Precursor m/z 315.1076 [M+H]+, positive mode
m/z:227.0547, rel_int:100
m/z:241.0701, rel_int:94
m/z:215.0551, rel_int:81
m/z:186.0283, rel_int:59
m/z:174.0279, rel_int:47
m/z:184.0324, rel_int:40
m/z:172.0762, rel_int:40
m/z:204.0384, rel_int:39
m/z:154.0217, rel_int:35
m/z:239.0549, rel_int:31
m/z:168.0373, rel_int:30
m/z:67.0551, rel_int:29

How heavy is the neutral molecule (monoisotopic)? 314.0991. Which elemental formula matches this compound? C13H13F3N4O2. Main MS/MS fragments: 241.0701 C10H8F3N4+; 239.0549 C10H6F3N4+; 227.0547 C9H6F3N4+; 215.0551 C8H6F3N4+; 186.0283 C7H3F3N3+. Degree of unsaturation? 8. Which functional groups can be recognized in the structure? carboxylic acid; piperidine; pyrazole; trifluoromethyl. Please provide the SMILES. O=C(O)C1CCCN(c2nccn3nc(C(F)(F)F)cc23)C1. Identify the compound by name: (3R)-1-[2-(trifluoromethyl)pyrazolo[1,5-a]pyrazin-4-yl]piperidine-3-carboxylic acid. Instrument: Bruker timsTOF Pro 2. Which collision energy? 60 eV. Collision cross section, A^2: 166.0.
